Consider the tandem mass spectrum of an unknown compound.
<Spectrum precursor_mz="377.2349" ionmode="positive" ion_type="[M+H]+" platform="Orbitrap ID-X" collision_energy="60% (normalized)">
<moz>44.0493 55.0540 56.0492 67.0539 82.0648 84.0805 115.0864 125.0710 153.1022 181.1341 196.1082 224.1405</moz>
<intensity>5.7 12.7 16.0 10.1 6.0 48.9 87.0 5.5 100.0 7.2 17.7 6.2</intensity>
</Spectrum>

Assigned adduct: [M+H]+. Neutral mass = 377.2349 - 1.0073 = 376.2276 Da.
formula_candidates=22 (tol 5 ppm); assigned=C20H29FN4O2; error=+0.4 ppm; rdbe=8
Working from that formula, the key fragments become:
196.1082 C9H14N3O2+, loss of C11H16FN
153.1022 C8H13N2O+, loss of C12H17FN2O
115.0864 C5H11N2O+, loss of C15H19FN2O
84.0805 C5H10N+, loss of C15H20FN3O2; tetrahydropyridinium (piperidine type)
56.0492 C3H6N+, loss of C17H24FN3O2
Observed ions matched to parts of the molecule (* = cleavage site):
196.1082 *C(=O)N1CCC(N2CCN(*)C2=O)CC1
115.0864 *N1CCN(CC)C1=O
84.0805 *C1CCN(*)CC1
Pretty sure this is CCN1CCN(C2CCN(C(=O)NC(C)Cc3ccccc3F)CC2)C1=O - formula checks out as C20H29FN4O2.
